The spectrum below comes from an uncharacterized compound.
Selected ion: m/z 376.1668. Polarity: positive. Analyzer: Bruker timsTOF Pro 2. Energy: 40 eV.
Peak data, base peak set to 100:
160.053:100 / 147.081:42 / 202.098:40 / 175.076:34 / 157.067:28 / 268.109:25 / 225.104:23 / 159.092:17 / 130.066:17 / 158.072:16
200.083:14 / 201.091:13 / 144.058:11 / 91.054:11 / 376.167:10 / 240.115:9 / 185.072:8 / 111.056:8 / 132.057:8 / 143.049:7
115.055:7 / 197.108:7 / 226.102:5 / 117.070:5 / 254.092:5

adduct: [M+H]+
neutral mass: 375.1583
precursor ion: C22H22N3O3+
fragments: 268.109 C15H14N3O2+, 202.098 C11H12N3O+, 175.076 C11H11O2+, 159.092 C10H11N2+, 158.072 C9H8N3+, 157.067 C11H9O+, 147.081 C10H11O+, 130.066 C9H8N+
diagnostic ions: 91.054 = benzyl/tropylium
formula: C22H21N3O3
rdbe: 14
groups: amide, methoxy, benzene ring, pyrimidine
smiles: COc1ccc(C2CC2C(=O)Nc2ccc(Oc3nccc(C)n3)cc2)cc1
